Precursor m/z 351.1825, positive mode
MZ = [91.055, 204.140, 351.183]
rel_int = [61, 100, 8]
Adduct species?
[M+H]+
Suggest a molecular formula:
C20H22N4O2
Report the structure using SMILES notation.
c1ccc(CN(Cc2nc(-c3cccnc3)no2)CC2CCCO2)cc1
Instrument:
Bruker timsTOF Pro 2
Energy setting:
stepped 20/40/60 eV
CCS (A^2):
186.0
